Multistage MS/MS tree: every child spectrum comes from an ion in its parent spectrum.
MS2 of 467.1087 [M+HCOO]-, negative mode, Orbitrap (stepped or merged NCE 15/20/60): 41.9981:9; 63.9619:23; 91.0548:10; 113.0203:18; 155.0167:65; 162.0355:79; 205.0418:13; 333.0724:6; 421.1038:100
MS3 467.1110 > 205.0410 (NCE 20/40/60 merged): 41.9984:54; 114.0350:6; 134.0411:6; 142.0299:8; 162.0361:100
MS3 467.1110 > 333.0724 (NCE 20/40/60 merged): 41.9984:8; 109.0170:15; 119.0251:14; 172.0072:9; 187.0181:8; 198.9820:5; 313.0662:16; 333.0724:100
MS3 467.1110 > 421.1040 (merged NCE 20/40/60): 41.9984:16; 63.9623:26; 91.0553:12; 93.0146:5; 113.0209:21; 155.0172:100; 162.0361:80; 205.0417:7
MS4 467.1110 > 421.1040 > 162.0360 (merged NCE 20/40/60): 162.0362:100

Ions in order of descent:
C21H21F2N2O6S- -(C8H6O2)-> C13H15F2N2O4S-
C21H21F2N2O6S- -(CH2O2)-> C20H19F2N2O4S- -(C11H14FNO3S)-> C9H5FNO-
1. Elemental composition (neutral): C20H20F2N2O4S
2. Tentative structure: Cc1ccc(S(=O)(=O)CCCN2C(=O)NC(C)(c3ccc(F)cc3F)C2=O)cc1
